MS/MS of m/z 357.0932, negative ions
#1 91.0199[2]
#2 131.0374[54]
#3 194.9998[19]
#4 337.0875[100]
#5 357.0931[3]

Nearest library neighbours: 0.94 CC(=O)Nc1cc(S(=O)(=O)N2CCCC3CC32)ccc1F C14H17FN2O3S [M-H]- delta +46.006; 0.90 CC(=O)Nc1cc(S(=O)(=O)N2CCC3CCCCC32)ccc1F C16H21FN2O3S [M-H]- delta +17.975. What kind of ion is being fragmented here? [M-H]-. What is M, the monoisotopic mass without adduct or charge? 358.0999. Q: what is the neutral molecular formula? C15H19FN2O5S. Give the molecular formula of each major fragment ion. 337.0875 C15H17N2O5S-, 131.0374 C8H5NO-. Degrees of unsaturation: 7. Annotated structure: CC(=O)Nc1cc(S(=O)(=O)N2CCOCC23CCOC3)ccc1F. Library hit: N-(5-{2,9-dioxa-6-azaspiro[4.5]decane-6-sulfonyl}-2-fluorophenyl)acetamide. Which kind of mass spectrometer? Bruker timsTOF Pro 2. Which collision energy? 20/40/60 eV combined. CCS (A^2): 175.6.
